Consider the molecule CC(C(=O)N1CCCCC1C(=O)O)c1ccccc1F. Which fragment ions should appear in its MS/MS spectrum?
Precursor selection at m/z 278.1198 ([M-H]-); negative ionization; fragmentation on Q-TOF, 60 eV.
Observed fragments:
TALL [>30%] | 128.071 [C6H10NO2-] 158.061 [C10H8NO-]
MEDIUM [5-30%] | 75.024 [C6H3-] 95.029 [C6H4F-] 131.038 [C8H5NO-]
SHORT [<5%] | 116.050 [C8H6N-] 144.044 [C9H6NO-] 146.063 168.045 [C11H6NO-] 196.075 [C13H10NO-]
CCS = 166.6
